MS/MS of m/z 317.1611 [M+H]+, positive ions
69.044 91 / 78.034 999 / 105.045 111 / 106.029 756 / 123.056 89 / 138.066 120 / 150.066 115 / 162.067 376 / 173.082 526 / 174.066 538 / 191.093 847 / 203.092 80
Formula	C16H20N4O3
Groups	amide, pyridine
Smiles	O=C(COC1CCCC1)NCCc1noc(-c2ccccn2)n1
Instrument	Bruker timsTOF Pro 2
Collision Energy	40 eV
Ccs	179.0
